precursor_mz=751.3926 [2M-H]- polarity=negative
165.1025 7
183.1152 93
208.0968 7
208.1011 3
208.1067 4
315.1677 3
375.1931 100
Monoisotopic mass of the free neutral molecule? 376.1998. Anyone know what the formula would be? C20H28N2O5. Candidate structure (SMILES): COc1cccc(C(C)(CC(=O)O)NC(=O)CN2CCCCCCC2=O)c1. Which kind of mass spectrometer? Bruker timsTOF Pro 2. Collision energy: 60 eV. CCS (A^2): 268.1.
